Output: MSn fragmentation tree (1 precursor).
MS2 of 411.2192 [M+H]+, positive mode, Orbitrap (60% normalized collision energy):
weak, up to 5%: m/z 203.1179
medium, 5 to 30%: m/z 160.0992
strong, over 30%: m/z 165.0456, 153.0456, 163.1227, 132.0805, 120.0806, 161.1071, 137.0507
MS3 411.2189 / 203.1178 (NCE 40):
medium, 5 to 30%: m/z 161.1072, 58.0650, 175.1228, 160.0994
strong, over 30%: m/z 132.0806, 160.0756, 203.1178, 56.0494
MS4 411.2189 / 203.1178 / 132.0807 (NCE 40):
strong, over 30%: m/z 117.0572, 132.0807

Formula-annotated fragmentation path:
C23H28FN4O2+, minus C11H13FN2O gives C12H15N2O+, minus C3H5NO gives C9H10N+
Q: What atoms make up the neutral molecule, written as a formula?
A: C23H27FN4O2
Q: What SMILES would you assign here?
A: CC(C)(C)n1c(=O)c2ccc(F)cc2n1CC(=O)N1CCN(c2ccccc2)CC1
Q: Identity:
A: 2-TERT-BUTYL-6-FLUORO-1-[2-OXO-2-(4-PHENYLPIPERAZIN-1-YL)ETHYL]-2,3-DIHYDRO-1H-INDAZOL-3-ONE
